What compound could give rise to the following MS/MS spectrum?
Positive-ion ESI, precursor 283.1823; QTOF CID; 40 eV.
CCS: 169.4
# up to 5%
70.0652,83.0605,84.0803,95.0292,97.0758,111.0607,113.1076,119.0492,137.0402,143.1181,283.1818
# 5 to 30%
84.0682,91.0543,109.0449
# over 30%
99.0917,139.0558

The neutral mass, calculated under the [M+H]+ assumption, is 283.1823 - 1.0073 = 282.1750 Da.
At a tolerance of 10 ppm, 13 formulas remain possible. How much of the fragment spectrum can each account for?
C15H23FN2O2 +2.4 ppm, 100%
C10H24ClFN6 +5.4 ppm, 84%
C15H26N2OS -5.5 ppm, 46%
C18H22N2O +6.4 ppm, 93%
C10H26N4O3S +8.7 ppm, 37%
Under C15H23FN2O2, m/z 109.0449 reads as C7H6F+; under C18H22N2O it has no valid formula.
Going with C15H23FN2O2 here - most fragments fit it, +2.4 ppm off, RDBE 5.
Diagnostic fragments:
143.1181 C7H15N2O+, loss of C8H9FO
139.0558 C8H8FO+, loss of C7H16N2O
109.0449 C7H6F+, loss of C8H18N2O2; fluorobenzyl
99.0917 C5H11N2+, loss of C10H13FO2
91.0543 C7H7+, loss of C8H17FN2O2; benzyl/tropylium
84.0682 C4H8N2+, loss of C11H16FO2
70.0652 C4H8N+, loss of C11H16FNO2
Fragment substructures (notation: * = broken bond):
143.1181 *N1CCN(CC(C)O)CC1
139.0558 *Cc1cc(CO)ccc1F
84.0682 *N1CCN(*)CC1
Answer: C15H23FN2O2, OCc1ccc(F)c(CN2CCN(CC(C)O)CC2)c1
